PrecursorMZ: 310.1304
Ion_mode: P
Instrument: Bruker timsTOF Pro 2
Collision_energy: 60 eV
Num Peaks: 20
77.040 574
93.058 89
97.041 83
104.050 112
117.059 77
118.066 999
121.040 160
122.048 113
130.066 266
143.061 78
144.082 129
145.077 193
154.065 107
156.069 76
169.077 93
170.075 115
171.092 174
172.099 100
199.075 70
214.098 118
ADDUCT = [M+H]+
FORMULA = C16H15N5O2
SMILES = Cc1nn(-c2ccccc2)c(C)c1NC(=O)c1ccc(=O)[nH]n1
